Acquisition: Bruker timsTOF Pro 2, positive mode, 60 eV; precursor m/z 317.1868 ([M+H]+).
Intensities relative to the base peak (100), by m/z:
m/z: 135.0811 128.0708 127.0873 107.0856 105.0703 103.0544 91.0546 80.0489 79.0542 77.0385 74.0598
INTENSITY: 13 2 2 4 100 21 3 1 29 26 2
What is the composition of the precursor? C18H25N2O3+
Annotate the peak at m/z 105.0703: C8H9+
Do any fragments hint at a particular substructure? 91.0546 = benzyl/tropylium; 77.0385 = phenyl
Neutral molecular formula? C18H24N2O3
Identify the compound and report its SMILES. COc1ccc(C)cc1CC(=O)N1CC(NC(=O)C2CCC2)C1
Name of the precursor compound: N-{1-[2-(2-methoxy-5-methylphenyl)acetyl]azetidin-3-yl}cyclobutanecarboxamide
